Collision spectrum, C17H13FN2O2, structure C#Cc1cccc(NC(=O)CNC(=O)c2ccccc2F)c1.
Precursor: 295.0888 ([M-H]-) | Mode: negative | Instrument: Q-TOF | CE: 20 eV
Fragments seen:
Ion m/z,int
116.051,0.30
132.046,0.25
171.056,0.18
178.031,0.52
199.052,1.00
231.093,0.10
275.083,0.11
295.090,0.61
